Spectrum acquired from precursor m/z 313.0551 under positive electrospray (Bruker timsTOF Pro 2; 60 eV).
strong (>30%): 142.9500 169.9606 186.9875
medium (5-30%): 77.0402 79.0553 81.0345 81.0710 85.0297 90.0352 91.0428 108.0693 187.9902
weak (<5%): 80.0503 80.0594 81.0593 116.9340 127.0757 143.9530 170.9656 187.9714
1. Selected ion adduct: [M+H]+
2. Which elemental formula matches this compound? C13H17BrN2O2
3. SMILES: Cc1nc(NC(=O)CCC2CCCO2)ccc1Br
